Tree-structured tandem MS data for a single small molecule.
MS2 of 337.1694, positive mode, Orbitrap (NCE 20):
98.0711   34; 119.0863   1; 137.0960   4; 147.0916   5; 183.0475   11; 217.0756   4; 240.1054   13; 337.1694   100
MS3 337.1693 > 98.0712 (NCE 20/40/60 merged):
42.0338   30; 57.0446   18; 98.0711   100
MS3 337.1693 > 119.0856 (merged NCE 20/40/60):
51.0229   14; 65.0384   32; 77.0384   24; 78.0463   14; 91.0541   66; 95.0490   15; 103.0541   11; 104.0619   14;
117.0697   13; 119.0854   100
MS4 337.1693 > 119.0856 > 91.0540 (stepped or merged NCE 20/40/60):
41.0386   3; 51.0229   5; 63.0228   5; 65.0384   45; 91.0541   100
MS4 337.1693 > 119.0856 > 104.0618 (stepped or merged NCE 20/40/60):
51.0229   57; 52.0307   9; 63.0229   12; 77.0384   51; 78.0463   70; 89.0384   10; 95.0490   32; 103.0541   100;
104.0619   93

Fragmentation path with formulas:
C16H25N4O2S+ -(C12H17NO2S)-> C4H8N3+
C16H25N4O2S+ -(C7H14N4O2S)-> C9H11+ -(C2H4)-> C7H7+
C16H25N4O2S+ -(C7H14N4O2S)-> C9H11+ -(CH3)-> C8H8+
- Name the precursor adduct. [M+H]+
- Give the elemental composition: C16H24N4O2S
- In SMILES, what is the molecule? S(=O)(=O)(NCC(C)n1nc(C)nc1C)c1c(C)cc(C)cc1C
